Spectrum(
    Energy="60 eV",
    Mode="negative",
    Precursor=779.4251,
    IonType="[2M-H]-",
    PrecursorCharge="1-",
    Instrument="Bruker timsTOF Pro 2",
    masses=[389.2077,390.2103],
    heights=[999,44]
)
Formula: C22H26N6O
Rdbe: 13
